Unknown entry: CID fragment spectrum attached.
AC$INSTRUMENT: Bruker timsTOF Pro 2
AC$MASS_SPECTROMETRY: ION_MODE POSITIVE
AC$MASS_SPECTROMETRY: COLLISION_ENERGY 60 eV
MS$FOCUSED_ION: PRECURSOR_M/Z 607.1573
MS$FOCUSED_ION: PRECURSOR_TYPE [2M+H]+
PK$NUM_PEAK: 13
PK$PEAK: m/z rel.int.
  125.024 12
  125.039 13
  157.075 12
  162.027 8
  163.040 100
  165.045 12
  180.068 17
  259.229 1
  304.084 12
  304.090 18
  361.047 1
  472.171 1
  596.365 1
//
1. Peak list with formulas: 304.084 C15H14NO6+; 163.040 C9H7O3+; 125.024 C6H5O3+
2. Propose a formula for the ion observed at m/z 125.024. C6H5O3+
3. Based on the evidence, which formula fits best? C15H13NO6
4. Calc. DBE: 10
5. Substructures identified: carboxylic acid; amide; benzene ring; furan
6. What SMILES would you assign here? O=C(O)c1ccc(CNC(=O)c2cccc3c2OCCO3)o1
